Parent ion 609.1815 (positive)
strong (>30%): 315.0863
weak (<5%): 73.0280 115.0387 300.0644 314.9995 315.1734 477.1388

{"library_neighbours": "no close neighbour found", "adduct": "[M+H]+", "neutral_mass": "608.1741", "candidate_formulas": "C28H32O15 (+0.2 ppm), C15H30F6N10O5S2 (-0.7 ppm), C36H33ClN2OS2 (+3.2 ppm); 467 CHNOPSFCl formulas within 5 ppm", "formula": "C28H32O15", "fragments": "477.1388 C23H25O11+, 315.0863 C17H15O6+", "class": "Phenylpropanoids and polyketides / Isoflavonoids", "np_class": "Shikimates and Phenylpropanoids > Isoflavonoids", "groups": "phenol; alcohol; methoxy; glycoside; benzene ring", "smiles": "c1(OC)ccc(-c2coc3cc(OC4OC(COC5OCC(O)C(O)C5O)C(O)C(O)C4O)c(OC)c(O)c3c2=O)cc1", "name": "Kakkalide", "instrument": "Orbitrap ID-X", "collision_energy": "NCE 20"}
